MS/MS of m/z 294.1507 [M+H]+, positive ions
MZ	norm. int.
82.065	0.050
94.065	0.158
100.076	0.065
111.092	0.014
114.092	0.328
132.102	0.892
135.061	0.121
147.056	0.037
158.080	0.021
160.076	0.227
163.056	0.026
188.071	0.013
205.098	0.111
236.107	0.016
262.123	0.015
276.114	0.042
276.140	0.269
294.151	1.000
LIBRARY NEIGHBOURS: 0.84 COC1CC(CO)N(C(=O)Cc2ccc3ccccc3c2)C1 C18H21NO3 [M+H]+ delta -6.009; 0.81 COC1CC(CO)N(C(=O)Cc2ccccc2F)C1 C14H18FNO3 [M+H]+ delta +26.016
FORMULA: C16H20FNO3
FRAGMENTS: 276.140 C16H19FNO2+, 160.076 C10H10NO+, 132.102 C6H14NO2+, 114.092 C6H12NO+, 94.065 C6H8N+
SMILES: COC1CC(CO)N(C(=O)CC=Cc2ccccc2F)C1
NAME: 4-(2-fluorophenyl)-1-[(2S,4S)-2-(hydroxymethyl)-4-methoxypyrrolidin-1-yl]but-3-en-1-one
INSTRUMENT: Bruker timsTOF Pro 2
COLLISION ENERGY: 20 eV
CCS: 169.1
